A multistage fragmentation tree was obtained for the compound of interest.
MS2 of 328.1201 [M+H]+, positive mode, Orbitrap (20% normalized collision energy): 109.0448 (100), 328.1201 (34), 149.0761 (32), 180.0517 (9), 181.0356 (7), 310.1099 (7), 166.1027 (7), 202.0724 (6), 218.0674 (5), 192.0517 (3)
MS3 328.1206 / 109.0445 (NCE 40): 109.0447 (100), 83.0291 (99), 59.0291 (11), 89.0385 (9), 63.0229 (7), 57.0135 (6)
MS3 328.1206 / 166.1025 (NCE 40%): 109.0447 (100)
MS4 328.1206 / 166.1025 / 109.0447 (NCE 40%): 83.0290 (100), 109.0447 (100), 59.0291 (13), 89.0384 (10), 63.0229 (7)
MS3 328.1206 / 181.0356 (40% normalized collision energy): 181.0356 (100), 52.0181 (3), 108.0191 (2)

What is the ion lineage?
C16H15FN5O2+, minus C9H9N5O2 gives C7H6F+
C16H15FN5O2+, minus C6H2N4O2 gives C10H13FN+, minus C3H7N gives C7H6F+
FORMULA	C16H14FN5O2
SMILES	O=C(c1[nH]nc2nc[nH]c(=O)c12)N(Cc1ccccc1F)C1CC1
